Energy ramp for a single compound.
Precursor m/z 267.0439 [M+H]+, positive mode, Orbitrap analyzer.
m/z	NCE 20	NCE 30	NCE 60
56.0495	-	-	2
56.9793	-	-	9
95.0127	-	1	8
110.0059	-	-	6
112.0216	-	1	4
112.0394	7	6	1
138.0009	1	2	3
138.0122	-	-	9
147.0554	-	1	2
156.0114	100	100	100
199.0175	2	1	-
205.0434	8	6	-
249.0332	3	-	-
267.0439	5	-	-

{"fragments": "156.0114 C6H6NO2S+", "formula": "C11H10N2O4S", "smiles": "O=C(O)c1csc(CCNC(=O)c2ccco2)n1", "name": "2-{2-[(furan-2-yl)formamido]ethyl}-1,3-thiazole-4-carboxylic acid"}
